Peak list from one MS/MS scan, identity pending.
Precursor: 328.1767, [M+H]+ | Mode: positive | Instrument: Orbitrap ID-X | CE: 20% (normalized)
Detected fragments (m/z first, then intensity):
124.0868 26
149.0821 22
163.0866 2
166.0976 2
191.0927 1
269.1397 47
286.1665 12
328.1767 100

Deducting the [M+H]+ adduct from the precursor gives 328.1767 - 1.0073 = 327.1694 Da.
Formula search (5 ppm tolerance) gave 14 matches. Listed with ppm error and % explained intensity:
C17H21N5O2 -0.3 ppm, 100%
C12H22ClN9 +2.3 ppm, 100%
C12H21F4N5O +3.7 ppm, 76%
C14H22FN5O3 -3.8 ppm, 100%
C17H21N5O2 or C12H22ClN9? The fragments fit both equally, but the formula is C17H21N5O2 (-0.3 ppm, RDBE 10).
Fragment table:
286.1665 C15H20N5O+, loss of ketene (C2H2O)
269.1397 C15H17N4O+, loss of C2H5NO
149.0821 C7H9N4+, loss of C10H13NO2
124.0868 C6H10N3+, loss of C11H12N2O2
Which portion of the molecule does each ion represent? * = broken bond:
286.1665 *N=C(Nc1ccc(OCC)cc1)Nc1nc(C)cc(C)n1
149.0821 *N=C(*)Nc1nc(C)cc(C)n1
124.0868 *Nc1nc(C)cc(C)n1
The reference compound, CCOc1ccc(NC(=NC(C)=O)Nc2nc(C)cc(C)n2)cc1, has the formula C17H21N5O2.
